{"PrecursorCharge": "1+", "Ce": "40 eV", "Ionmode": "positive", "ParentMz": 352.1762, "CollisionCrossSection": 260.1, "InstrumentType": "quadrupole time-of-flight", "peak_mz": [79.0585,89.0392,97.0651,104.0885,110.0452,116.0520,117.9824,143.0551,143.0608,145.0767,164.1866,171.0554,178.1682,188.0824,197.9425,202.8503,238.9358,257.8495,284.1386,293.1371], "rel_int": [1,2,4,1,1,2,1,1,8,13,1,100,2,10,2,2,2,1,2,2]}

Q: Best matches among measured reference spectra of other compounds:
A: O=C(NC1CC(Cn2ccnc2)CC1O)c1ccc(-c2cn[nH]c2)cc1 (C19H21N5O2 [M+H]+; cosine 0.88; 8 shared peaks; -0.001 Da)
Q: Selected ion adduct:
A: [M+H]+
Q: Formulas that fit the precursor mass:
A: C19H21N5O2 (-1.7 ppm), C19H26FNO2S (+6.0 ppm), C15H29NO6S (-7.5 ppm), C22H25NOS (+9.2 ppm), C14H27FN3O4P (-9.7 ppm); 39 CHNOPSFCl formulas within 10 ppm
Q: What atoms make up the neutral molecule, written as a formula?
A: C19H21N5O2
Q: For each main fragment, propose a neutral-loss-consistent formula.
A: 188.0824 C10H10N3O+; 171.0554 C10H7N2O+; 145.0767 C9H9N2+; 143.0608 C9H7N2+; 97.0651 C6H9O+
Q: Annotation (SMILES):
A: C1(O)CC(Cn2ccnc2)CC1NC(=O)c1ccc(-c2c[nH]cn2)cc1
Q: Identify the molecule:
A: rac-N-[(1R,2R)-2-hydroxy-4-[(1H-imidazol-1-yl)methyl]cyclopentyl]-4-(1H-imidazol-4-yl)benzamide
